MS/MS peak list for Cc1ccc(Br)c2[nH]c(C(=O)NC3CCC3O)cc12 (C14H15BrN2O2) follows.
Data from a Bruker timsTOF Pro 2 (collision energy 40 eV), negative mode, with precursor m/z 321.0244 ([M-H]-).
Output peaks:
| m/z | rel. int. | ion |
|---|---|---|
| 207.977 | 100 | C9H7BrN- |
| 78.920 | 65 | Br- |
| 276.996 | 15 | C12H10BrN2O- |
| 292.993 | 3 | C12H10BrN2O2- |
| 128.049 | 2 | C9H6N- |
